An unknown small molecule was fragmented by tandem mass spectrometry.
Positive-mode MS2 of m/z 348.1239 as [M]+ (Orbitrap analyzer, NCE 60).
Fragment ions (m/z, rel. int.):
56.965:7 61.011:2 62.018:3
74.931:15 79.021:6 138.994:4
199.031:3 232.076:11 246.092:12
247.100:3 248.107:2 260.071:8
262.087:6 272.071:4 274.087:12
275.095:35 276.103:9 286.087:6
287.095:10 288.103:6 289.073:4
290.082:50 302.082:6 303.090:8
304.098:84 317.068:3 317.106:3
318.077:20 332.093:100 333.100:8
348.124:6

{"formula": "C21H18NO4+", "groups": "methoxy; benzene ring; pyridine", "smiles": "COc1cc2c[n+](C)c3c4cc5c(cc4ccc3c2cc1OC)OCO5", "name": "Nitidine", "reported_from": "Zanthoxylum nitidum, Toddalia asiatica, Zanthoxylum usambarense and others"}
